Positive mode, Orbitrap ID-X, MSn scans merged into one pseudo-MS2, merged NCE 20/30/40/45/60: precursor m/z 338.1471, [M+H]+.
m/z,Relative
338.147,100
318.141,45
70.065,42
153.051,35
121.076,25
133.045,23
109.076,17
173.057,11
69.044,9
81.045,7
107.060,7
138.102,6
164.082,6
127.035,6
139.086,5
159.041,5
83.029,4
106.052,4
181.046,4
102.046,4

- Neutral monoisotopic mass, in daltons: 337.1402
- Report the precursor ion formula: C17H19F3N3O+
- Peak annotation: 318.141 C17H18F2N3O+, 153.051 C9H7F2+, 70.065 C4H8N+
- The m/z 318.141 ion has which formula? C17H18F2N3O+
- Neutral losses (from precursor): FH (hydrogen fluoride) to 318.141
- Deduce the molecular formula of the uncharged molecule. C17H18F3N3O
- Double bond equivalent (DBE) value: 9
- Substructures: amide; benzene ring; imidazole; trifluoromethyl
- What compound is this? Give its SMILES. O=C(CCc1ccc(C(F)(F)F)cc1)N1CC(Cn2ccnc2)C1
